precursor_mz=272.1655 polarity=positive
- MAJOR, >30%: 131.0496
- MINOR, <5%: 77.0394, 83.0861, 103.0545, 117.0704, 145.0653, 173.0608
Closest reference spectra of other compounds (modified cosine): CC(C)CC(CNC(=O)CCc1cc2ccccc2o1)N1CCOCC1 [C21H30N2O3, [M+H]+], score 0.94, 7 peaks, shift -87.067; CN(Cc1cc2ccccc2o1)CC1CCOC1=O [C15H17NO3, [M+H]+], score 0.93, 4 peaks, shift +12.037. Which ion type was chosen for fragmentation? [M+H]+. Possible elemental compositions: C14H22FNO3 (-0.5 ppm), C10H21N7S (+1.1 ppm), C17H21NO2 (+3.7 ppm); 14 CHNOPSFCl formulas within 10 ppm. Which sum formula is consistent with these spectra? C17H21NO2. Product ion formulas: 131.0496 C9H7O+. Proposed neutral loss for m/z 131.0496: C8H15NO. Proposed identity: 3-(1-benzofuran-2-yl)-N-cyclohexylpropanamide. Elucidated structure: O=C(CCc1cc2ccccc2o1)NC1CCCCC1. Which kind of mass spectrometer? Bruker timsTOF Pro 2. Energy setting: 40 eV. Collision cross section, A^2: 168.4.
